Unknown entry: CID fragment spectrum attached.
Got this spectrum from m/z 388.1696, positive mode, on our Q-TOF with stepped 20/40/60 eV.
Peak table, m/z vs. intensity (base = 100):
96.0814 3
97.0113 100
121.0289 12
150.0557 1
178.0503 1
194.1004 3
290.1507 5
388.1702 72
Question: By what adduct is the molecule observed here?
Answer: [M+H]+
Question: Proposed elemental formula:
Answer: C20H25N3O3S
Question: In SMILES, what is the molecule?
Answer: NC(=O)COc1ccccc1C(=O)NCC1CCN(Cc2cccs2)CC1
